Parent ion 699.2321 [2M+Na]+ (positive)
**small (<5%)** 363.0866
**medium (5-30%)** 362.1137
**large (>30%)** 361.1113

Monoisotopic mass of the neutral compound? 338.1213
Identify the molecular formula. C15H19FN4O2S
Instrument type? Bruker timsTOF Pro 2
Which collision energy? 20 eV
Collision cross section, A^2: 252.3
